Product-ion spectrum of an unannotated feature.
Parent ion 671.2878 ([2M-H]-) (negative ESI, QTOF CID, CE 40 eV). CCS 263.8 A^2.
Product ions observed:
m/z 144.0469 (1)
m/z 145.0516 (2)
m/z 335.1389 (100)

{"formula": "C20H20N2O3", "smiles": "c1cc(CNC(=O)c2c[nH]c(=O)c3ccccc23)ccc1OCCC"}
